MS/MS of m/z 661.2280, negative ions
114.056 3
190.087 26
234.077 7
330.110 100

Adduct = [2M-H]-
Formula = C16H17N3O5
Fragments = 330.110 C16H16N3O5-, 234.077 C12H12NO4-, 190.087 C11H12NO2-, 114.056 C5H8NO2-
Smiles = Cc1nc(COc2ccccc2C(=O)N2CCC(C(=O)O)C2)no1
Name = 1-{2-[(5-methyl-1,2,4-oxadiazol-3-yl)methoxy]benzoyl}pyrrolidine-3-carboxylic acid
Instrument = Bruker timsTOF Pro 2
Collision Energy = 20/40/60 eV combined
Ccs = 241.8
